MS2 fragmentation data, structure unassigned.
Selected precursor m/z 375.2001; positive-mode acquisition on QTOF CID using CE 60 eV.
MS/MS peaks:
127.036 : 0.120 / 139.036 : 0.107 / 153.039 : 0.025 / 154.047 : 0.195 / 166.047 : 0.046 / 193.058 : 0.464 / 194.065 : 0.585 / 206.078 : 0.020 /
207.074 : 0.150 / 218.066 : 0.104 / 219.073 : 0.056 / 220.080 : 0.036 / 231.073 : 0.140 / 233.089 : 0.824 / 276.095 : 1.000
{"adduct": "[M+H]+", "neutral_mass": "374.1918", "precursor_ion": "C20H25F2N4O+", "formula": "C20H24F2N4O", "smiles": "CCN(CC1CC1)C(=O)NC1CCc2nc(-c3ccc(F)cc3F)cn2C1", "name": "3-(cyclopropylmethyl)-1-[2-(2,4-difluorophenyl)-5H,6H,7H,8H-imidazo[1,2-a]pyridin-6-yl]-3-ethylurea"}
